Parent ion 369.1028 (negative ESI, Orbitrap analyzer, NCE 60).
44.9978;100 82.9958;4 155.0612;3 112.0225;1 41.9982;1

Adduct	[M+HCOO]-
Neutral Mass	324.1045
Formula	C17H16N4OS
Smiles	n1cccc(-c2ncccc2CNC(=O)NCc2cccs2)c1
